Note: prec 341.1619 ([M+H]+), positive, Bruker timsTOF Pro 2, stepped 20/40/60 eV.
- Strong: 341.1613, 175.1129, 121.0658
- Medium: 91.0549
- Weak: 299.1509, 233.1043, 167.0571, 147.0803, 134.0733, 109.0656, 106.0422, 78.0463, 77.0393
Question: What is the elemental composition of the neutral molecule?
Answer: C18H20N4O3
Question: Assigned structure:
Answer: COc1cccc(C2(c3nc(Cc4noc(C)n4)no3)CCCC2)c1
